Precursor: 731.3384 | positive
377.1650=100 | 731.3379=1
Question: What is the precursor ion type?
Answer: [2M+Na]+
Question: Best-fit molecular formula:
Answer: C21H23FN2O2
Question: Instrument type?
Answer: Bruker timsTOF Pro 2
Question: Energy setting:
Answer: 20 eV
Question: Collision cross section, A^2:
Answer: 276.6
